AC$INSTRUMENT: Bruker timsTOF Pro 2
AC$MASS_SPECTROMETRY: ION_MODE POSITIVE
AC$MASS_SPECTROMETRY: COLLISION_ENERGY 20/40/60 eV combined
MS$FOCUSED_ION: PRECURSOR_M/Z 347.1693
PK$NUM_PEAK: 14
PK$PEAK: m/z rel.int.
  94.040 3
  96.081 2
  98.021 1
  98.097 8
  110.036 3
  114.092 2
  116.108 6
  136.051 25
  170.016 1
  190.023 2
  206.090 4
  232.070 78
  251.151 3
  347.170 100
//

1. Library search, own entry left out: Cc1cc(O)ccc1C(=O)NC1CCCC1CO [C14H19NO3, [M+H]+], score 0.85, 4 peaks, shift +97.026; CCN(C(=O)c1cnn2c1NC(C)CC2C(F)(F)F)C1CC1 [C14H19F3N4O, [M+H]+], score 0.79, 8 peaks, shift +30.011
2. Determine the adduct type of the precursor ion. [M+H]+
3. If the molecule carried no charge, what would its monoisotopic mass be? 346.1617
4. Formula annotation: C15H21F3N4O2
5. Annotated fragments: 232.070 C9H9F3N3O+; 136.051 C6H6N3O+; 98.097 C6H12N+
6. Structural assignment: CC1CC(C(F)(F)F)n2ncc(C(=O)N(C)C3CCCC3O)c2N1
